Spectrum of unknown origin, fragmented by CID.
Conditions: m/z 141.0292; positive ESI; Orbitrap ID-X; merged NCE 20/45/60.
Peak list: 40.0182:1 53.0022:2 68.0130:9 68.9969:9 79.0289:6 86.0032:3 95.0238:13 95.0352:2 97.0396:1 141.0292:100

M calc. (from [M+H]+): 141.0292 - 1.0073 = 140.0219 Da
The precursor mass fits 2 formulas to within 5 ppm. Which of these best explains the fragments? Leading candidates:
C3H6F2N2S -0.4 ppm, 3%
C5H4N2O3 -1.9 ppm, 89%
m/z 95.0238 cannot arise from C3H6F2N2S, but from C5H4N2O3 it is readily C4H3N2O+.
Best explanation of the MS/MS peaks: C5H4N2O3 (-1.9 ppm, RDBE 5).
Can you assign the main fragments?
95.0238 C4H3N2O+, loss of formic acid (or H2O + CO) (CH2O2)
79.0289 C4H3N2+, loss of CH2O3
Observed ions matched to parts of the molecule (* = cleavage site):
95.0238 *c1c[nH]ncc1=O
It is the C5H4N2O3 compound drawn as O=C(O)c1c[nH]ncc1=O.
